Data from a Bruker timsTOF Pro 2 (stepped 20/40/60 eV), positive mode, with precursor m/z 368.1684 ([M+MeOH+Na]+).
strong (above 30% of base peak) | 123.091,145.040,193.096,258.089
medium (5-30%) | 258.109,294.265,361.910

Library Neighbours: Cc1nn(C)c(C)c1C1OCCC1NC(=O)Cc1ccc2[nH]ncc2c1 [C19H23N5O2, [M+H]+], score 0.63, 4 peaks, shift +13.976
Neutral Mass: 313.1539
Candidate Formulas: C16H19N5O2 (-2.9 ppm), C13H28FNO2S2 (-5.1 ppm), C16H24FNO2S (+5.7 ppm), C10H25Cl2N7 (-6.0 ppm); 25 CHNOPSFCl formulas within 10 ppm
Formula: C16H19N5O2
Fragments: 145.040 C8H5N2O+
Smiles: CC(C)C1NC(=O)N(Cc2ccc(Cn3cncn3)cc2)C1=O
